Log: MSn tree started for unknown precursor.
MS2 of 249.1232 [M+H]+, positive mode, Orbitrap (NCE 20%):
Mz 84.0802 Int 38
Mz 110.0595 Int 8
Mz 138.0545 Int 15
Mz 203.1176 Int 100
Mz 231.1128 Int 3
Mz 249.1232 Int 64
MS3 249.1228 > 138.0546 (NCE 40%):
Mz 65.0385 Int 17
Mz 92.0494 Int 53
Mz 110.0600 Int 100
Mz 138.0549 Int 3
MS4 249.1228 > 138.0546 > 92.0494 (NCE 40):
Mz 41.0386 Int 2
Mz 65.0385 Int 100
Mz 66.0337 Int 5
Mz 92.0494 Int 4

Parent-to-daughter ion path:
C13H17N2O3+ -(C6H9NO)-> C7H8NO2+ -(CH2O2)-> C6H6N+
Q: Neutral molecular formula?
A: C13H16N2O3
Q: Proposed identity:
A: 1-(6-methylpyridine-2-carbonyl)piperidine-2-carboxylic acid
Q: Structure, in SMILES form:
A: Cc1cccc(C(=O)N2CCCCC2C(=O)O)n1
